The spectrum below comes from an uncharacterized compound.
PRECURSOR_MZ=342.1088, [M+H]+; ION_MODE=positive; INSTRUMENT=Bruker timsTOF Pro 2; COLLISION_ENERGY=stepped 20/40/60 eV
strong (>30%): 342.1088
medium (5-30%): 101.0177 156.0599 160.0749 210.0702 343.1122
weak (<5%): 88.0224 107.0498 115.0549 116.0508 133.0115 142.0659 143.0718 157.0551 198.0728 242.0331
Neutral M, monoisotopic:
341.1010
Major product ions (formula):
160.0749 C10H10NO+
Top-ranked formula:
C15H17F2N3O2S
What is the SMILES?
CCc1nsc(N2CCOC(c3ccc(OC(F)F)cc3)C2)n1
